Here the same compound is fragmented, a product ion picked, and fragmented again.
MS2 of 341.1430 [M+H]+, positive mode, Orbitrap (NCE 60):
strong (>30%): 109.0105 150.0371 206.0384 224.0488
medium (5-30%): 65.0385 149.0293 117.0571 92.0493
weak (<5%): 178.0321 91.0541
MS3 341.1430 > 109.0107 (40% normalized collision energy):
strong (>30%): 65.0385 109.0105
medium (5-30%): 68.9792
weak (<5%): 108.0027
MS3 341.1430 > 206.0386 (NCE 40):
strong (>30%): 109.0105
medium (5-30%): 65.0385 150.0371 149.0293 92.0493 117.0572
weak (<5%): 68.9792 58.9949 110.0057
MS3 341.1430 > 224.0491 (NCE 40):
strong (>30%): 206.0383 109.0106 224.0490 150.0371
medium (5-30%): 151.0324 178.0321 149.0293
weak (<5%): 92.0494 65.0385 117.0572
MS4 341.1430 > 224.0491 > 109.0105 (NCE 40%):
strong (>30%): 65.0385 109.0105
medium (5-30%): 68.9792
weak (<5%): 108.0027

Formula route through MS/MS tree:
C18H21N4OS+ -(C9H13N)-> C9H8N3OS+
What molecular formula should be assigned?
C18H20N4OS
Structural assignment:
Cc1nc(C)c(-c2cc(C(=O)NCCCc3ccccc3)n[nH]2)s1
